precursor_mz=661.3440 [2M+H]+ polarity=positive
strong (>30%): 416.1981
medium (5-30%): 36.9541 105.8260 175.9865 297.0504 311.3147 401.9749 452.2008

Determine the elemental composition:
C17H22N4O3
Instrument:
Bruker timsTOF Pro 2
CE:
40 eV
Collision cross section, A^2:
234.1
